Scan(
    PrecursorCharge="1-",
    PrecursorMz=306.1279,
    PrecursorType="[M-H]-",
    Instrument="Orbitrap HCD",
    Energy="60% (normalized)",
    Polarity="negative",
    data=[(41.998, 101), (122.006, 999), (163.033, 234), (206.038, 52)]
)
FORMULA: C15H21N3O2S
SMILES: c1(-c2c[nH]c(C(=O)NC(C)(C)C(C)(C)O)c2)csc(C)n1
